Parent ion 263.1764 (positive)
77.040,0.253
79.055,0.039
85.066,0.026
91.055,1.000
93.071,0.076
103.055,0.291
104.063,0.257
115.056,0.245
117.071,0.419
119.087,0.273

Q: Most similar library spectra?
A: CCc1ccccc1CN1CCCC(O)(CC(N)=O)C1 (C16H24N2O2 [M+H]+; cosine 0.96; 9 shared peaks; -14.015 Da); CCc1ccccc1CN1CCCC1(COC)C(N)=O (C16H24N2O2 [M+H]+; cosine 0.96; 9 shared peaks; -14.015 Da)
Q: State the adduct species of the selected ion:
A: [M+H]+
Q: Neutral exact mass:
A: 262.1681
Q: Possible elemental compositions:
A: C12H23FN2O3 (-0.6 ppm), C8H22N8S (+1.2 ppm), C15H22N2O2 (+3.8 ppm); 8 CHNOPSFCl formulas within 10 ppm
Q: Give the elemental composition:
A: C15H22N2O2
Q: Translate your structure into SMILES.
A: CCc1ccccc1CNC(=O)NC1CCOCC1
Q: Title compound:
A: 3-[(2-ethylphenyl)methyl]-1-(oxan-4-yl)urea
Q: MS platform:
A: Bruker timsTOF Pro 2
Q: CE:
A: 60 eV
Q: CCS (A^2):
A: 161.2
